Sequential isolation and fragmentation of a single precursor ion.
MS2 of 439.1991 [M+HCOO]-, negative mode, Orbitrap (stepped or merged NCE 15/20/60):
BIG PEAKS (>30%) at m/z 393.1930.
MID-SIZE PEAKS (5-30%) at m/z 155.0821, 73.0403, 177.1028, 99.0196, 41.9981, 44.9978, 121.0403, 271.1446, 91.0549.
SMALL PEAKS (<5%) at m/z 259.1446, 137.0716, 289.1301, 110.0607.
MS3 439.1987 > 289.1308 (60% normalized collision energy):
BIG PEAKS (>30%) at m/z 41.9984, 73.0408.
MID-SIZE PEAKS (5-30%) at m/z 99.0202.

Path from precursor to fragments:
C23H27N4O5- -(C9H10O2)-> C14H17N4O3-
Question: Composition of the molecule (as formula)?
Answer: C22H26N4O3
Question: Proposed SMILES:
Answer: c1ccccc1CCNC(=O)CNC(=O)C1CCCN(C(=O)c2ccncc2)C1
